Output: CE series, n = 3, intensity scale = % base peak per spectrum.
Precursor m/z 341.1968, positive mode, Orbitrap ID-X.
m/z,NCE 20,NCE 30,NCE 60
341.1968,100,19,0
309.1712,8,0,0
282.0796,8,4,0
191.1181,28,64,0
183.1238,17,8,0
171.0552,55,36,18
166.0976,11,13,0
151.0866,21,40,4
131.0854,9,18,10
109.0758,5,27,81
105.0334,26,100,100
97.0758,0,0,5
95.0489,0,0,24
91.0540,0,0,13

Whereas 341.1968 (C19H25N4O2+) is the most intense fragment under gentle conditions, 105.0334 (C7H5O+) prevails under harsh ones.
In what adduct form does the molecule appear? [M+H]+
Product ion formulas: 191.1181 C11H15N2O+, 171.0552 C10H7N2O+, 166.0976 C8H12N3O+, 151.0866 C8H11N2O+, 109.0758 C6H9N2+, 105.0334 C7H5O+, 95.0489 C6H7O+
So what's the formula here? C19H24N4O2
Compound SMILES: Cc1c(CCC(=O)N2CCN(C(=O)c3ccccc3)CC2)cnn1C
